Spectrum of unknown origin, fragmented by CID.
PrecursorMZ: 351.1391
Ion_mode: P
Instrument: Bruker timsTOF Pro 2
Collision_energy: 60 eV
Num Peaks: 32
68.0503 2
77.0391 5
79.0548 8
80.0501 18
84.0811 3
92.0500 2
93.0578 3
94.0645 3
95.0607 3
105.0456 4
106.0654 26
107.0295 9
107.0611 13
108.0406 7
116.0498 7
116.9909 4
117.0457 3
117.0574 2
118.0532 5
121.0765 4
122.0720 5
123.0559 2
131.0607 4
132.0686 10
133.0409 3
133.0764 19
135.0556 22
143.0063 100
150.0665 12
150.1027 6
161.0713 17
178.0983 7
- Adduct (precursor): [M+H]+
- Elemental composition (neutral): C17H20ClFN4O
- Connectivity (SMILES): CN(Cc1ccc(Cl)c(F)c1)C(=O)c1cn[nH]c1C1CCCCN1
